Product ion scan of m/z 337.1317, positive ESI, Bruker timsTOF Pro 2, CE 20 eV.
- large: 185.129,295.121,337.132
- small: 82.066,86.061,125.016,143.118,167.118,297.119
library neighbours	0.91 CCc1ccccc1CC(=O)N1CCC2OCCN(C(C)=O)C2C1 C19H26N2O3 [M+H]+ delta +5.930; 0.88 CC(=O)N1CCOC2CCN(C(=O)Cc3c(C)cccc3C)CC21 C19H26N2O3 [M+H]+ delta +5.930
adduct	[M+H]+
formula	C17H21ClN2O3
diagnostic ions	125.016 = chlorobenzyl
smiles	c1ccc(CC(=O)N2CCC3OCCN(C(C)=O)C3C2)c(Cl)c1
